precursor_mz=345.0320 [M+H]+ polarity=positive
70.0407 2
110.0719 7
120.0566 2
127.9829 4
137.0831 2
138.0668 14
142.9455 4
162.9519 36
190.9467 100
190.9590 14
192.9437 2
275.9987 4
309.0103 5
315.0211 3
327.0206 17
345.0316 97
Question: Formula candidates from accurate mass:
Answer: C10H11ClF6O4 (-0.8 ppm), C13H11Cl2FN4O2 (+1.2 ppm), C17H10F2N2S2 (-1.8 ppm), C10H17Cl2F3O3S (+5.7 ppm), C10H14ClF5O3S (-7.3 ppm); 144 CHNOPSFCl formulas within 10 ppm
Question: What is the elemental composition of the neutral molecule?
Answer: C13H11Cl2FN4O2
Question: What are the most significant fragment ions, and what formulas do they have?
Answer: 327.0206 C13H10Cl2FN4O+, 315.0211 C12H10Cl2FN4O+, 309.0103 C13H8Cl2FN4+, 275.9987 C11H9Cl2FNO2+, 190.9467 C7H2Cl2FO+, 162.9519 C6H2Cl2F+, 142.9455 C6HCl2+, 127.9829 C6H2ClF+
Question: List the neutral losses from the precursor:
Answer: H2O (water) to 327.0206; CH2O (formaldehyde) to 315.0211; H4O2 (two waters) to 309.0103
Question: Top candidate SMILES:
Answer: O=C(NC1CCOC1c1ncn[nH]1)c1cc(Cl)cc(Cl)c1F
Question: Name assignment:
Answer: 3,5-dichloro-2-fluoro-N-[(2R,3S)-2-(1H-1,2,4-triazol-5-yl)oxolan-3-yl]benzamide
Question: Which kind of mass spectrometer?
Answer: Bruker timsTOF Pro 2
Question: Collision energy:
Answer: stepped 20/40/60 eV
Question: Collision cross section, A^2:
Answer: 174.7
